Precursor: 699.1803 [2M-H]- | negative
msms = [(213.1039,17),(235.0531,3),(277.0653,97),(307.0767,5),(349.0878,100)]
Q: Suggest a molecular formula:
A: C16H18N2O5S
Q: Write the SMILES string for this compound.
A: c12ccccc1c(NC(C)=O)ccc2S(=O)(=O)N(C)CCC(=O)O
Q: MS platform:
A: Bruker timsTOF Pro 2
Q: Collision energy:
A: stepped 20/40/60 eV
Q: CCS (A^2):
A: 240.4
